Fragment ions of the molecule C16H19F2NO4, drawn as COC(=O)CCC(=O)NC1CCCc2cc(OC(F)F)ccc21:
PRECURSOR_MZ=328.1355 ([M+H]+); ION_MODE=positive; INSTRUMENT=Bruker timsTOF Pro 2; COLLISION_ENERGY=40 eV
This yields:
# above 30% of base peak
147.0809,197.0778
# 5-30%
100.0395,115.0391,129.0700,149.0766,157.0669
# below 5%
87.0443,109.0449,128.0623
CCS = 178.6
